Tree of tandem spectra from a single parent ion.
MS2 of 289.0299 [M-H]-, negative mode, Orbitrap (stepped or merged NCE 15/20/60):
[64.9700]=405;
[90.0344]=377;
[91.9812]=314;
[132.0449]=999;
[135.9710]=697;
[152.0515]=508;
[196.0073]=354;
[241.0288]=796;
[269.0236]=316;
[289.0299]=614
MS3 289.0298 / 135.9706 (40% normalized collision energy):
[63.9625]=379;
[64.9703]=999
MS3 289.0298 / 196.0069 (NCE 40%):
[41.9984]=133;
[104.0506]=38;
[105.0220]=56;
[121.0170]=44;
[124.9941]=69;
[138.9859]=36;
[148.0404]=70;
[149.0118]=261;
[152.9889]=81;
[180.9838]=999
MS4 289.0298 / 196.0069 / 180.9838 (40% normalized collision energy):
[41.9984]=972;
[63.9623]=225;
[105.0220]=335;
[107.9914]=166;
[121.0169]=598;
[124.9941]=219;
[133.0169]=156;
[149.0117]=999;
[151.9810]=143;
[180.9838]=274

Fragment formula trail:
C10H10FN2O5S-, minus C8H8FNO gives C2H2NO4S-
C10H10FN2O5S-, minus C2H4FNO2 gives C8H6NO3S-, minus CH3 gives C7H3NO3S-
FORMULA	C10H11FN2O5S
SMILES	CC(=O)Nc1ccc(S(=O)(=O)NCC(=O)O)c(F)c1
